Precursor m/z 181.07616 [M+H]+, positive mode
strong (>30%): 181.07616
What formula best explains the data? C12H8N2
Formula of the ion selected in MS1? C12H9N2+
Instrument: Orbitrap ID-X
CE: NCE 20%
